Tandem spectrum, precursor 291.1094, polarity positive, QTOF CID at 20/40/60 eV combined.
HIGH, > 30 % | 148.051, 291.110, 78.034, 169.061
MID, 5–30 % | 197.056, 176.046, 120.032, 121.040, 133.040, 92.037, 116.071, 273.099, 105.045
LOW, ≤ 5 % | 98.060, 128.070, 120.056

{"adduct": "[M+H]+", "formula": "C13H14N4O4", "groups": "carboxylic acid, amide, pyridine, pyrrolidine", "smiles": "O=C(O)C1CCN(C(=O)Cn2nc3ccccn3c2=O)C1"}
